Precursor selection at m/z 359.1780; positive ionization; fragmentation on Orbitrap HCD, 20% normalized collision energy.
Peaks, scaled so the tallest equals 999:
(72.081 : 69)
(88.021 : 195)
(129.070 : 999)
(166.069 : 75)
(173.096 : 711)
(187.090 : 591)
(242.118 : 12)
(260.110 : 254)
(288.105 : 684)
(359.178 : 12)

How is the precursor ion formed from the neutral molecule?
[M+H]+
What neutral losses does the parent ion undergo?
C4H9N (pyrrolidine) to 288.105
Molecular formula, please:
C20H26N2O2S
Annotated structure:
O=C(C1CSCN1C(=O)CC1CCc2ccccc2C1)N1CCCC1
